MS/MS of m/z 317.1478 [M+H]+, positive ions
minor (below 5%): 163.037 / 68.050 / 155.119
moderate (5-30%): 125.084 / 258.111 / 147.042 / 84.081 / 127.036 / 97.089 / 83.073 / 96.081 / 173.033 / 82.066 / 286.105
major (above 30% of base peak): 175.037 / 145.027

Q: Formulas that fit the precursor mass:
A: C15H19F3N2O2 (+2.1 ppm), C9H21FN4O7 (+3.5 ppm), C9H24N4O6S (-3.6 ppm), C10H26ClN4O3P (-8.2 ppm); 43 CHNOPSFCl formulas within 10 ppm
Q: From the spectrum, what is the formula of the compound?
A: C15H19F3N2O2
Q: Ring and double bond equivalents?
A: 6
Q: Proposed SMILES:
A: CNC1CCCN(C(=O)COc2ccc(C(F)(F)F)cc2)C1
Q: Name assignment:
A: 1-[3-(methylamino)piperidin-1-yl]-2-[4-(trifluoromethyl)phenoxy]ethan-1-one
Q: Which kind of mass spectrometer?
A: Bruker timsTOF Pro 2
Q: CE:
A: 40 eV
Q: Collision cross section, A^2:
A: 165.1
